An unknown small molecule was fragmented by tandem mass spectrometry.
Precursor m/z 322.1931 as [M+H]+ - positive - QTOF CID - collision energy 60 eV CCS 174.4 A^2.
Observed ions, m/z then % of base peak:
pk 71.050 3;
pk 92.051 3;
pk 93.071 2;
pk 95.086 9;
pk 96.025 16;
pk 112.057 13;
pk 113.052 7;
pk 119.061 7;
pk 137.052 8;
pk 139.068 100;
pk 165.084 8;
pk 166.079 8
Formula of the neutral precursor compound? C17H24FN3O2. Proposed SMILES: CCC1OCCCC1C(=O)N1CCN(c2ncccc2F)CC1.
